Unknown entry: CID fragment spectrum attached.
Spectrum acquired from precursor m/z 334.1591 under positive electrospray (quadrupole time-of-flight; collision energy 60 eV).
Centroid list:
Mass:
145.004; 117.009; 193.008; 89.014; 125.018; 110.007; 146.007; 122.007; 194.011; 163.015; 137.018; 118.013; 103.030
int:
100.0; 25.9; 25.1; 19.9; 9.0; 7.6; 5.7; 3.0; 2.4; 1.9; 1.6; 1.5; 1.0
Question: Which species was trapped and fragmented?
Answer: [M+H]+
Question: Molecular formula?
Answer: C17H23N3O2S
Question: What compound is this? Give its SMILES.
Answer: CSc1[nH]c(=O)c(C(=O)NCC2(CC(C)C)CCC2)cc1C#N
